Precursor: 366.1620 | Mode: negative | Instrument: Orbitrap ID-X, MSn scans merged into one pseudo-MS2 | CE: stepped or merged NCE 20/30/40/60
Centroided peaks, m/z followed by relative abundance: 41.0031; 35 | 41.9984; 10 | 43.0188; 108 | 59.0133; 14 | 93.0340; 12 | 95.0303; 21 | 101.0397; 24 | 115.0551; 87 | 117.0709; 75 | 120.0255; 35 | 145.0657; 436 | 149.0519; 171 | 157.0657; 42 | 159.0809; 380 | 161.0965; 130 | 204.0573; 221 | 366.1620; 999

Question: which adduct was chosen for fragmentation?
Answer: [M-H]-
Question: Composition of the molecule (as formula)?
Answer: C21H22FN3O2
Question: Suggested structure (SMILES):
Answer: c1(C2(C(=O)NCc3nc4cc(F)ccc4n3C)CCOCC2)ccccc1
Question: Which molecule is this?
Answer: N-[(5-fluoro-1-methyl-1H-1,3-benzodiazol-2-yl)methyl]-4-phenyloxane-4-carboxamide
